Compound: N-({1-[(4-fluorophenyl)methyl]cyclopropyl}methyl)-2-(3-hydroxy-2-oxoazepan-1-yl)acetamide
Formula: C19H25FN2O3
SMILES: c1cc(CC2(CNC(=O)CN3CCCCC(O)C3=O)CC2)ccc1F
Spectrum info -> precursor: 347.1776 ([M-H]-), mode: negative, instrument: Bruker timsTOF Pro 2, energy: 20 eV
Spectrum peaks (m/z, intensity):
347.178 100 C19H24FN2O3-
319.183 76 C18H24FN2O2-
317.166 18 C18H22FN2O2-
301.172 9 C18H22FN2O-
CCS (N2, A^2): 186.2
